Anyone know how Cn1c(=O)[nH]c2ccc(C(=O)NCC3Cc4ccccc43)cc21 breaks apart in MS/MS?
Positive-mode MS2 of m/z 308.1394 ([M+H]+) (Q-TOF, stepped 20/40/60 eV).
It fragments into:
{"mz_values": [91.0551, 92.0517, 115.0551, 117.0709, 119.0613, 147.0564, 175.0511, 308.1405],
 "intensity_values": [10.5, 7.1, 21.3, 24.9, 17.8, 37.0, 100.0, 16.4],
 "annotation": ["C7H7+", "", "C9H7+", "C9H9+", "C7H7N2+", "C8H7N2O+", "C9H7N2O2+", "C18H18N3O2+"]}
Collision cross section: 174.5
